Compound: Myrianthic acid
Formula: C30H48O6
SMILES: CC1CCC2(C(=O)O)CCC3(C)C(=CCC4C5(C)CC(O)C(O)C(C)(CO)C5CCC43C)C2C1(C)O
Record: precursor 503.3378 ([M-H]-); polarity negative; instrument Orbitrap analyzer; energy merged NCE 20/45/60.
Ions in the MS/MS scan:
503.337 100, 164.048 78, 179.071 61, 485.326 36, 441.335 16
